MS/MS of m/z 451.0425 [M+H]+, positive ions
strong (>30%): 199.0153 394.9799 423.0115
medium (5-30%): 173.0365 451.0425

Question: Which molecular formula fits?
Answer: C19H20BrN2O4P
Question: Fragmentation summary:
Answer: 423.0115 C17H17BrN2O4P+; 394.9799 C15H13BrN2O4P+
Question: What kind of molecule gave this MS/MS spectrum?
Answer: Anilides
Question: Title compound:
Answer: Ibrolipim
Question: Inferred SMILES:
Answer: CCOP(=O)(Cc1ccc(C(=O)Nc2ccc(Br)cc2C#N)cc1)OCC
Question: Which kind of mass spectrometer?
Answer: Orbitrap ID-X
Question: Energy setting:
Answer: NCE 20%
